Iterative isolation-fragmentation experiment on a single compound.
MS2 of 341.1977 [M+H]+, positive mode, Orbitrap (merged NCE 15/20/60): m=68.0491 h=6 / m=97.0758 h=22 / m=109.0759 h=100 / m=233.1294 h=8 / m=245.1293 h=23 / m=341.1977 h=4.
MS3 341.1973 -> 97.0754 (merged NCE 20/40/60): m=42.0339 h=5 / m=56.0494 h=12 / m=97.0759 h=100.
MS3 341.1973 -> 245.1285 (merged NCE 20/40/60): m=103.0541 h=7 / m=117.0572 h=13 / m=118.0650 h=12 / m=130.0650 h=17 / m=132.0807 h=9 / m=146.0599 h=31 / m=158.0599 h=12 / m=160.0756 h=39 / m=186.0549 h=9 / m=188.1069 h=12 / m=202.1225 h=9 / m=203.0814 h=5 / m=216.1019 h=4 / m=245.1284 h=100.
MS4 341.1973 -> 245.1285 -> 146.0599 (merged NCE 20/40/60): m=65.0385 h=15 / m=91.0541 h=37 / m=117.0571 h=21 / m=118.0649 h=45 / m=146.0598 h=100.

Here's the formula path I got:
C19H25N4O2+ -(C14H16N2O2)-> C5H9N2+
C19H25N4O2+ -(C5H8N2)-> C14H17N2O2+ -(C5H9NO)-> C9H8NO+
formula: C19H24N4O2
smiles: Cc1n[nH]c(C)c1CNC(=O)COc1cccc2c1ccn2C(C)C
